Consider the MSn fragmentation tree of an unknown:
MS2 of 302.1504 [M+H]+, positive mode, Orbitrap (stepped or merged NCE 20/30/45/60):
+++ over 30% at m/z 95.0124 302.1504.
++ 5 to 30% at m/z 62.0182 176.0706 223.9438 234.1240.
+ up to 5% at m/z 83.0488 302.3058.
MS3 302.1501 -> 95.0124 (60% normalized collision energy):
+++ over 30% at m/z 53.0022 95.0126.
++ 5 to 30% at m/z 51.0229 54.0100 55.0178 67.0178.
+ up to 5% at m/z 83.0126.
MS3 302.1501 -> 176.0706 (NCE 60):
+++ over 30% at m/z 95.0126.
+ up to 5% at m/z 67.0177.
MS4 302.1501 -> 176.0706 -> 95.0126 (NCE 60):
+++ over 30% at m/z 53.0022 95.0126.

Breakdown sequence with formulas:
C16H20N3O3+ -(C11H17N3O)-> C5H3O2+
C16H20N3O3+ -(C6H10N2O)-> C10H10NO2+ -(C5H7N)-> C5H3O2+
formula: C16H19N3O3
smiles: O=C(c1ccco1)N1CCC(Cc2nc(C3CC3)no2)CC1
